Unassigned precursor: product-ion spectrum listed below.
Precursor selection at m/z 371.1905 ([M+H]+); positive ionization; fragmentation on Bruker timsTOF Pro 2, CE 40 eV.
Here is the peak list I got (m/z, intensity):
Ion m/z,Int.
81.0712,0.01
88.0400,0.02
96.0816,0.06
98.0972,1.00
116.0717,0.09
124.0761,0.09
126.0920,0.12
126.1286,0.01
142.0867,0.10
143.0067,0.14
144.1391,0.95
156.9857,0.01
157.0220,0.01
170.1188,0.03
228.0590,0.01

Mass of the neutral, [M+H]+ basis: 371.1905 - 1.0073 = 370.1832 Da
Accurate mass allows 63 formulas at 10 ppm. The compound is C19H28ClFN2O2 (+2.4 ppm, 6 rings plus double bonds).
Fragment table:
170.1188 C9H16NO2+, loss of C10H13ClFN
144.1391 C8H18NO+, loss of C11H11ClFNO
142.0867 C7H12NO2+, loss of C12H17ClFN
126.0920 C7H12NO+, loss of C12H17ClFNO
124.0761 C7H10NO+, loss of C12H19ClFNO
98.0972 C6H12N+, loss of C13H17ClFNO2
96.0816 C6H10N+, loss of C13H19ClFNO2
Fragment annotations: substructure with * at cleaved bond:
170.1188 *C(=O)N1CCCC(COCC)C1
144.1391 *N1CCCC(COCC)C1
142.0867 *OCC1CCCN(C(*)=O)C1
124.0761 *CC1CCCN(C(*)=O)C1
Annotation: CCOCC1CCCN(C(=O)NCC(C)(C)c2cccc(Cl)c2F)C1, C19H28ClFN2O2
Caveat: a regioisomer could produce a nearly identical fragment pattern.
